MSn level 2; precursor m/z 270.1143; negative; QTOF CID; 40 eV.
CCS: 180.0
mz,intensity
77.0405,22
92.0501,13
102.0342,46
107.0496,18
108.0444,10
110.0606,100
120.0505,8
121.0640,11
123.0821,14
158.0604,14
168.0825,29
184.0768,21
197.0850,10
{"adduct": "[M-H]-", "formula": "C16H17NO3", "smiles": "O=C(O)C12CC(C(=O)NC3(c4ccccc4)CC3)(C1)C2"}
